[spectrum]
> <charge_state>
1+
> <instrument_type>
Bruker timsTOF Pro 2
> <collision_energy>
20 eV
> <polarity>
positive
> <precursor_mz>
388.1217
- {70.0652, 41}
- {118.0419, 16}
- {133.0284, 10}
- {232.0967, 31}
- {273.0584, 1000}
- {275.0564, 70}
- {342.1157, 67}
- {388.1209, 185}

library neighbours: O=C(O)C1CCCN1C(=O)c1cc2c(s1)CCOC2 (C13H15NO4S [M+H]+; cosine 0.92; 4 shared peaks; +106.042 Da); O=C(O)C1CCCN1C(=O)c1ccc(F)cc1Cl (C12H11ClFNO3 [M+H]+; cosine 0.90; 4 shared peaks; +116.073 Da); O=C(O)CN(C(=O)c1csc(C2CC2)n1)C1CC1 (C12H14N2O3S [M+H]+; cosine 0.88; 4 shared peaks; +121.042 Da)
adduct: [M+H]+
neutral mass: 387.1140
formula: C20H21NO5S
smiles: Cc1ccc(S(=O)(=O)Cc2ccc(C(=O)N3CCCC3C(=O)O)cc2)cc1
